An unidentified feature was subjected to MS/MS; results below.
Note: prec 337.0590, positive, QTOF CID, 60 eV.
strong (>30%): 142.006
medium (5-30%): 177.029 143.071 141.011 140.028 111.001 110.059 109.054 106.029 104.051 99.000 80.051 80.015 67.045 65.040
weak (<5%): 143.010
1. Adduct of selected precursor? [M+H]+
2. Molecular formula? C15H13ClN2O5
3. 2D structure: O=C(O)COc1ccc(NC(=O)c2cc(C3CC3)no2)cc1Cl
